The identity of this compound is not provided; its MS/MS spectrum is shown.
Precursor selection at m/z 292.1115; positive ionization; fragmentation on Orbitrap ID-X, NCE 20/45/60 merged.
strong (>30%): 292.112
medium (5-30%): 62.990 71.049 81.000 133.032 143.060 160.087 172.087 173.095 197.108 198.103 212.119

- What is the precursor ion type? [M+H]+
- Empirical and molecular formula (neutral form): C14H17N3O2S
- Structure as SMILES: c1c(C)ccc2ncnc(NCC3(S(C)(=O)=O)CC3)c12
